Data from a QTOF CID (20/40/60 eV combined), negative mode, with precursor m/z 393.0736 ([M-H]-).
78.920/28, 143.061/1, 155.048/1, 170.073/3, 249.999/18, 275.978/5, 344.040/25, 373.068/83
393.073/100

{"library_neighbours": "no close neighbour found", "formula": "C17H20BrFN4O", "fragments": "373.068 C17H18BrN4O-; 344.040 C16H15BrN3O-; 275.978 C11H7BrN3O-; 249.999 C10H9BrN3-; 78.920 Br-", "smiles": "Cc1cc(NC(=O)CC2CCNCC2F)n(-c2cccc(Br)c2)n1"}
